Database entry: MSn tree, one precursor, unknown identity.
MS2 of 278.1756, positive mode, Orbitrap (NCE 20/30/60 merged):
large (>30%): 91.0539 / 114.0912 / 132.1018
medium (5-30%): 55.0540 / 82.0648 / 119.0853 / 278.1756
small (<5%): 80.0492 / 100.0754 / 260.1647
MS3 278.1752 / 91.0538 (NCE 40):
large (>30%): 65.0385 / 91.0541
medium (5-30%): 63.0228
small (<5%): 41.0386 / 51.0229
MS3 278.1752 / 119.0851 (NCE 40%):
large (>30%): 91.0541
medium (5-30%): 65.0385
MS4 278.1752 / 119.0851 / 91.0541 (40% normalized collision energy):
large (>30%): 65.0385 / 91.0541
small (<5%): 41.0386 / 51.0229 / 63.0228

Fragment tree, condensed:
C16H24NO3+, minus C9H17NO3 gives C7H7+
C16H24NO3+, minus C7H13NO3 gives C9H11+, minus C2H4 gives C7H7+
Adduct	[M+H]+
Formula	C16H23NO3
Smiles	CCC(C(=O)N1CC(OC)CC1CO)c1ccccc1
